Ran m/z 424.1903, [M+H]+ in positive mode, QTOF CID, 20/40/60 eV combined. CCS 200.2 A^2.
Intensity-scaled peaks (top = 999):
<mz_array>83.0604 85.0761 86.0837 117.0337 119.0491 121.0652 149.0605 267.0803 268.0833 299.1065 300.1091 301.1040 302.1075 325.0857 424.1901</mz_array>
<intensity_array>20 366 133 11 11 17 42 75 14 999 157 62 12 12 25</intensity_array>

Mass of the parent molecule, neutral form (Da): 423.1828
Write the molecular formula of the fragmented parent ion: C20H30N3O5S+
Interpreted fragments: 299.1065 C13H19N2O4S+; 149.0605 C9H9O2+; 86.0837 C4H10N2+; 85.0761 C4H9N2+
Propose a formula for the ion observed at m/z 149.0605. C9H9O2+
What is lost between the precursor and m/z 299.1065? C7H11NO
Determine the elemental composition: C20H29N3O5S
Unsaturation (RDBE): 8
Notes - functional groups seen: ester, methoxy, sulfonamide, urea, benzene ring, piperazine
Structure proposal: COC(=O)c1ccc(C)c(S(=O)(=O)N2CCN(C(=O)NC3CCCCC3)CC2)c1
Which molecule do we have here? methyl 3-{[4-(cyclohexylcarbamoyl)piperazin-1-yl]sulfonyl}-4-methylbenzoate
